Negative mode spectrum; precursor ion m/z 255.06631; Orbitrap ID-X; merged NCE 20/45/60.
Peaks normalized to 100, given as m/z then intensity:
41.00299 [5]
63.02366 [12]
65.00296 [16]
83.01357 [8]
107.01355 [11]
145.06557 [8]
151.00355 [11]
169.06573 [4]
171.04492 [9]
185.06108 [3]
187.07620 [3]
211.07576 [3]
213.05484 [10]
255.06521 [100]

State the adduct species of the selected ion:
[M-H]-
Can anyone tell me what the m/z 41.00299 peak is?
C2HO-
Name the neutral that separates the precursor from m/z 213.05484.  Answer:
C2H2O
Which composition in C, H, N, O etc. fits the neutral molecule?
C15H12O4
What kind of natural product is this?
Shikimates and Phenylpropanoids; Flavonoids; Flavanones
Give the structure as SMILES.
O=C1CC(c2ccccc2)Oc2cc(O)cc(O)c21
